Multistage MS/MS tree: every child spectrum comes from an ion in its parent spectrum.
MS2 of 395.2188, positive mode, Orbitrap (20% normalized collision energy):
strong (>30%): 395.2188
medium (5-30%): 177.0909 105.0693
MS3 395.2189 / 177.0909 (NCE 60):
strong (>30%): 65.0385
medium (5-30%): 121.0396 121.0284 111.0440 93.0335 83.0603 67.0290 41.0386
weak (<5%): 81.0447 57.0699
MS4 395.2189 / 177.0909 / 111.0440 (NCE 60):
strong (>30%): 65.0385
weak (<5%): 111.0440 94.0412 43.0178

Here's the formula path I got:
C21H27N6O2+, minus C10H14N6 gives C11H13O2+
- What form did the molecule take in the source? [M+H]+
- So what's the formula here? C21H26N6O2
- Deduced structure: CCCCOc1ccc(C(=O)NCCNc2cc(-n3ccnc3C)ncn2)cc1
